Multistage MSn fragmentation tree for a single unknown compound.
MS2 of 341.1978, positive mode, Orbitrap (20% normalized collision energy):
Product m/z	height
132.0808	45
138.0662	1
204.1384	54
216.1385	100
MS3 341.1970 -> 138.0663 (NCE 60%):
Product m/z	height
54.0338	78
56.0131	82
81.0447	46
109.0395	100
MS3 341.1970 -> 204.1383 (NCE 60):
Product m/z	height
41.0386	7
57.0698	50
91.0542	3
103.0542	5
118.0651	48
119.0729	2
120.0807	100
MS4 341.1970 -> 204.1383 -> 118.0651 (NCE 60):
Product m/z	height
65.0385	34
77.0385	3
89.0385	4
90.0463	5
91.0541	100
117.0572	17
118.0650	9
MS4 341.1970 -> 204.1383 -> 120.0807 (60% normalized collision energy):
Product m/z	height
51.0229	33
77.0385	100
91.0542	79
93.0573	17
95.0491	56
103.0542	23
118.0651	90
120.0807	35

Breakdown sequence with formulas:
C19H25N4O2+ -(C13H17NO)-> C6H8N3O+
C19H25N4O2+ -(C6H7N3O)-> C13H18NO+ -(C5H10O)-> C8H8N+
C19H25N4O2+ -(C6H7N3O)-> C13H18NO+ -(C5H8O)-> C8H10N+
ADDUCT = [M+H]+
FORMULA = C19H24N4O2
SMILES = CC(C)CC(=O)N1CCc2cc(CNC(=O)c3ccnn3C)ccc21
NAME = 1-METHYL-N-{[1-(3-METHYLBUTANOYL)-2,3-DIHYDRO-1H-INDOL-5-YL]METHYL}-1H-PYRAZOLE-5-CARBOXAMIDE
